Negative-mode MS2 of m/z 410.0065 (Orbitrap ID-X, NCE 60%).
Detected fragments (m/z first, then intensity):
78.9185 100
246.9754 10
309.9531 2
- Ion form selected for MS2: [M-H]-
- Proposed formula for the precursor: C17H17BrNO4S-
- Which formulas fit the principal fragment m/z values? 78.9185 Br-
- Which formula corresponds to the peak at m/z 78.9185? Br-
- Loss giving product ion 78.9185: C17H17NO4S
- Formula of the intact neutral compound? C17H18BrNO4S
- What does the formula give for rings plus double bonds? 9
- Annotated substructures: carboxylic acid; sulfonamide; benzene ring; aryl bromide
- Structure, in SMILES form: CC(C)C(NS(=O)(=O)c1ccc(-c2ccc(Br)cc2)cc1)C(=O)O
